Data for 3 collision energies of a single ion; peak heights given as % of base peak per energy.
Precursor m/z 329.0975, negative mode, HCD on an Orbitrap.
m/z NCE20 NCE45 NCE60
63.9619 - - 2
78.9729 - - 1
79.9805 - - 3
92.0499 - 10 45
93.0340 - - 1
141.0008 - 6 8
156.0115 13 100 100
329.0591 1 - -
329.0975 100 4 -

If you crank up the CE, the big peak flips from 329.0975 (C17H17N2O3S-) to 156.0115 (C6H6NO2S-).
Precursor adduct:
[M-H]-
Note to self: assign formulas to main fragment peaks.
156.0115 C6H6NO2S-, 92.0499 C6H6N-
Write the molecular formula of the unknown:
C17H18N2O3S
Compound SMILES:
O=C1CC(CNS(=O)(=O)c2ccccc2)CN1c1ccccc1
